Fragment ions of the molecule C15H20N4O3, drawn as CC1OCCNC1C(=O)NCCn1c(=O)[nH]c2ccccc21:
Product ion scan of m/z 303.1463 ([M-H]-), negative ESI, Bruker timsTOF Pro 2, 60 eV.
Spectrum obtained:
117.0453	6
131.0603	3
132.0325	7
133.0412	100
